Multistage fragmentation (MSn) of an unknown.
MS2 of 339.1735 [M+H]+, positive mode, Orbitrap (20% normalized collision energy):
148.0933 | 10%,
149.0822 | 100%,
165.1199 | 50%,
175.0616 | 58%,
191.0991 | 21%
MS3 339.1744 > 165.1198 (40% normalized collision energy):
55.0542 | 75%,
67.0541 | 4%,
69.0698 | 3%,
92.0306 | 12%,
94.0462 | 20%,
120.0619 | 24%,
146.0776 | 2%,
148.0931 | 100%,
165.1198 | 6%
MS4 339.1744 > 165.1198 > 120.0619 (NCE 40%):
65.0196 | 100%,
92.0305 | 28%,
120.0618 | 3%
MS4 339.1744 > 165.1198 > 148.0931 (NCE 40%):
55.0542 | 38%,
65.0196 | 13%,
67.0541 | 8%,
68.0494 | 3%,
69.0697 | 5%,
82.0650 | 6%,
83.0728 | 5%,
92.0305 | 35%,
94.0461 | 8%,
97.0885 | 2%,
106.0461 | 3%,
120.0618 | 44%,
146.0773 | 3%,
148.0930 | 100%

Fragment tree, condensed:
C15H21F2N6O+ -(C8H6N4O)-> C7H15F2N2+ -(C2H7N)-> C5H8F2N+
C15H21F2N6O+ -(C8H6N4O)-> C7H15F2N2+ -(H3N)-> C7H12F2N+
1. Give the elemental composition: C15H20F2N6O
2. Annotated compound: 1-[1-(2,2-difluoroethyl)piperidin-4-yl]-3-{2-methylpyrazolo[1,5-a]pyrimidin-7-yl}urea
3. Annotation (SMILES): n1c(C)cc2nccc(NC(=O)NC3CCN(CC(F)F)CC3)n12
